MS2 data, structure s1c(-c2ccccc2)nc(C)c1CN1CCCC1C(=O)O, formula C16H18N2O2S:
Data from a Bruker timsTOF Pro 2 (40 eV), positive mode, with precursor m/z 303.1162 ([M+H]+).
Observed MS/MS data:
MAJOR: 176.054 [C10H10NS+], 188.054 [C11H10NS+]
MODERATE: 85.011, 100.077 [C5H10NO+], 128.071 [C6H10NO2+]
MINOR: 70.066 [C4H8N+], 104.050
CCS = 171.3
